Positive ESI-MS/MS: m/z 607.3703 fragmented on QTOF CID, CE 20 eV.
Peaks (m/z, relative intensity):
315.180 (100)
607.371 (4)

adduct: [2M+Na]+
neutral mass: 292.1899
formula: C15H24N4O2
fragments: 315.180 C15H24N4NaO2+
